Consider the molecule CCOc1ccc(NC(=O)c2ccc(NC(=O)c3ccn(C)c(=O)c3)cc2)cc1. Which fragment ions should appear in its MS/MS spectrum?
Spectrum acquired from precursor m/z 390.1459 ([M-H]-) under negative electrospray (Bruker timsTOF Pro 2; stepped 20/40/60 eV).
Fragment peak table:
        peak         mass         Int.   Annotation
---------------------------------------------------
           1     108.0446            6      C6H6NO-
           2     134.0243            5     C7H4NO2-
           3     226.0753           96  C13H10N2O2-
           4     252.0537           14
           5     254.0694            3
           6     281.0928            3  C16H13N2O3-
           7     361.1065           11  C20H15N3O4-
           8     390.1466          100  C22H20N3O4-
CCS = 212.1
